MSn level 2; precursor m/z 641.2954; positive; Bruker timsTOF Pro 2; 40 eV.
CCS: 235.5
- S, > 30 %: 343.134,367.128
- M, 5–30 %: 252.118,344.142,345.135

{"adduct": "[2M+H]+", "formula": "C16H18F2N4O"}
